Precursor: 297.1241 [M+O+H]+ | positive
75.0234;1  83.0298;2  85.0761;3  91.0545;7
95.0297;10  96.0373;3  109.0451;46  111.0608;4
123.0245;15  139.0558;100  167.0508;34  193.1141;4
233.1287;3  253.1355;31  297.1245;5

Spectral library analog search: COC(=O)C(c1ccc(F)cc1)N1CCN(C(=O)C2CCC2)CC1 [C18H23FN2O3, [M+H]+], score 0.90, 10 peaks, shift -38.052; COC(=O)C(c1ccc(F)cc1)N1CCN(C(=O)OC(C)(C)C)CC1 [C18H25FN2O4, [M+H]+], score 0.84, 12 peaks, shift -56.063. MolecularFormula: C17H16N2O2. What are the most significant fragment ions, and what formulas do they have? 253.1355 C16H17N2O+, 167.0508 C12H7O+, 139.0558 C11H7+, 91.0545 C7H7+. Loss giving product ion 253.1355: CO2. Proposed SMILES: Cc1ncoc1C(=O)NC(C)c1ccc2ccccc2c1. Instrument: Bruker timsTOF Pro 2. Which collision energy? stepped 20/40/60 eV. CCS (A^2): 167.1.
